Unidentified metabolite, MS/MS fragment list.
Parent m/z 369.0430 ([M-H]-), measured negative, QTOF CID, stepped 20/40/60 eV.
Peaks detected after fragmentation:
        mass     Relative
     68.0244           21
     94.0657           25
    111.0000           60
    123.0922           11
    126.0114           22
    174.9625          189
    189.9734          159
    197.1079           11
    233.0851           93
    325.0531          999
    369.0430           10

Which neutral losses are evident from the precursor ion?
CO2 (carbon dioxide) to 325.0531
Predicted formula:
C14H15ClN4O4S
Inferred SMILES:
O=C(O)c1ccc(Cl)cc1S(=O)(=O)N1CCCC(n2ccnn2)C1
